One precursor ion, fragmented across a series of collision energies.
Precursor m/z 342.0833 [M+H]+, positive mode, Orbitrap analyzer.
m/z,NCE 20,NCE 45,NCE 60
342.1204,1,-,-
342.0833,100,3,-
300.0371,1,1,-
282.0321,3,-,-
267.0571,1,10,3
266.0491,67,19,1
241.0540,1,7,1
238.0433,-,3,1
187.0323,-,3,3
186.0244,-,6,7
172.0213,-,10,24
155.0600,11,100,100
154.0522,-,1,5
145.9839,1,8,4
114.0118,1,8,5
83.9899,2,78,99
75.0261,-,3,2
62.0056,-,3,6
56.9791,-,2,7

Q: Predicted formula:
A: C16H15N5S2
Q: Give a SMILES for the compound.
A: CC(C)SCc1nnc2sc(-c3cccc4cccnc34)nn12
